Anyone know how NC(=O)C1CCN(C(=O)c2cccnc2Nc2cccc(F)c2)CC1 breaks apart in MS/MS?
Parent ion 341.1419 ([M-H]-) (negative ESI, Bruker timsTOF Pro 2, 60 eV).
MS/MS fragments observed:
strong (>30%): 185.053 187.069
medium (5-30%): 93.046 213.047 160.056 165.045 167.061
weak (<5%): 212.062 134.041 95.031 117.047 110.040 212.069
Ion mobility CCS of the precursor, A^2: 176.7
